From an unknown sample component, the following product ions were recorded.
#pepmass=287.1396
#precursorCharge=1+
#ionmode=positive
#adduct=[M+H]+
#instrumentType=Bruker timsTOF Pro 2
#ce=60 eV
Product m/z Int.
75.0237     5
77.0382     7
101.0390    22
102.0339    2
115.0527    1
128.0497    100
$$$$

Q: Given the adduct [M+H]+, what is the neutral mass? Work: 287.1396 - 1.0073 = 286.1323 Da.
My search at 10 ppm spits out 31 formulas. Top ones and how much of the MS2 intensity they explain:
C7H20FN6O3P +1.6 ppm, 93%
C16H18N2O3 +2.0 ppm, 100%
C7H23N6O2PS -6.1 ppm, 89%
C14H15FN6 -6.6 ppm, 100%
Fragments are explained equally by C16H18N2O3 and C14H15FN6; identified formula C16H18N2O3 (+2.0 ppm, RDBE 9).
What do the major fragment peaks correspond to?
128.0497 C9H6N+, loss of C7H13NO3
77.0382 C6H5+, loss of C10H14N2O3; phenyl
Each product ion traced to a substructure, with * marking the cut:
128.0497 *c1nccc2ccccc12
Solution: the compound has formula C16H18N2O3 and SMILES O=C(NCC1(O)CCOCC1)c1nccc2ccccc12.
